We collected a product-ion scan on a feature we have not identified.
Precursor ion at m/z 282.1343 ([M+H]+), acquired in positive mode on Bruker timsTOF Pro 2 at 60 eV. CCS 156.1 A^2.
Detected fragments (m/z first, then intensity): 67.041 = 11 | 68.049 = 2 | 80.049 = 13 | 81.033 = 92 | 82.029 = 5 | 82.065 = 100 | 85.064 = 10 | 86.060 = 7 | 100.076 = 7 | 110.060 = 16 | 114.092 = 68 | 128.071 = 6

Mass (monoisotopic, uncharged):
281.1263
Any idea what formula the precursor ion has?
C14H20NO5+
The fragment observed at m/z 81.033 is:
C5H5O+
Empirical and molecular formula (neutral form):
C14H19NO5
Rings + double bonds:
6
What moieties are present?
carboxylic acid; amide; methoxy; pyrrolidine; furan
Which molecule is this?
1-[3-(furan-2-yl)propanoyl]-2-(methoxymethyl)pyrrolidine-2-carboxylic acid
Structure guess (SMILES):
COCC1(C(=O)O)CCCN1C(=O)CCc1ccco1
